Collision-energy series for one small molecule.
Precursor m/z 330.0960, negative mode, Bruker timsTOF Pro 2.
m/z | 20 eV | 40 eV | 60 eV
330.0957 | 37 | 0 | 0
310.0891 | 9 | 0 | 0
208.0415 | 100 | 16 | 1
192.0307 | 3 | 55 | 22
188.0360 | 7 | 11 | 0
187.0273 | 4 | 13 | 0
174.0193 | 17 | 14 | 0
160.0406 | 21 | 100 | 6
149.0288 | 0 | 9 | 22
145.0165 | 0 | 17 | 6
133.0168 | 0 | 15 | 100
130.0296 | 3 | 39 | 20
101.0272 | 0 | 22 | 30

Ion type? [M-H]-. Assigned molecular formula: C15H16F3NO4. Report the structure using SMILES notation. c1(C(=O)OC)ccc(NC(=O)C2CCC2)c(OCC(F)(F)F)c1. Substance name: methyl 4-cyclobutaneamido-3-(2,2,2-trifluoroethoxy)benzoate.
